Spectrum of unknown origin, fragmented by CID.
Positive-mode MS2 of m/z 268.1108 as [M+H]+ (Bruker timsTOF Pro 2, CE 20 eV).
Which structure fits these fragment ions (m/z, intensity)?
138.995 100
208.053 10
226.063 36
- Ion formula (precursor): C14H19ClNO2+
- Fragmentation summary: 226.063 C11H13ClNO2+, 208.053 C11H11ClNO+, 138.995 C7H4ClO+
- Which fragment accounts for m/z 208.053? C11H11ClNO+
- What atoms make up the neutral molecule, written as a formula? C14H18ClNO2
- In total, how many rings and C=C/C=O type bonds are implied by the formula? 6
- Does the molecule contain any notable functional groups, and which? amide, benzene ring, aryl chloride
- Predicted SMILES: CC(C)OC1CC(NC(=O)c2ccccc2Cl)C1
- What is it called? 2-chloro-N-[(1s,3s)-3-(propan-2-yloxy)cyclobutyl]benzamide
